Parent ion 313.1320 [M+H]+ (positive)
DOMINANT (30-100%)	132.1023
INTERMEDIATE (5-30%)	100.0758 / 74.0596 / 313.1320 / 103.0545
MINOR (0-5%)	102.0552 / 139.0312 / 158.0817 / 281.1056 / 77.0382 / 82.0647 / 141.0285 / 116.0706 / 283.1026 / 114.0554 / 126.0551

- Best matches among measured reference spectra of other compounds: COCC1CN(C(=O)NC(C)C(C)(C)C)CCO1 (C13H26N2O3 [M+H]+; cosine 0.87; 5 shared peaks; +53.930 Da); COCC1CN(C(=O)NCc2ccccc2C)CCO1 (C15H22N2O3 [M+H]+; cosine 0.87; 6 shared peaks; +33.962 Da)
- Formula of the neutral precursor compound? C15H21ClN2O3
- Structure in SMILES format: COCC1CN(C(=O)NCCc2ccccc2Cl)CCO1
- Instrument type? Bruker timsTOF Pro 2
- Collision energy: stepped 20/40/60 eV
- Collision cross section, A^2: 165.3
